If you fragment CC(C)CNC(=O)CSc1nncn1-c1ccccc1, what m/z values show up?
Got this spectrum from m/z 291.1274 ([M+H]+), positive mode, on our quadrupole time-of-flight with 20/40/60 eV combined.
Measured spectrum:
136.0220 | 6 / 146.0703 | 3 "C8H8N3+" / 176.0286 | 4 "C8H6N3S+" / 177.0356 | 2 / 190.0443 | 17 "C9H8N3S+" / 217.0549 | 3 "C10H9N4S+" / 218.0397 | 100 "C10H8N3OS+" / 291.1279 | 11 "C14H19N4OS+"
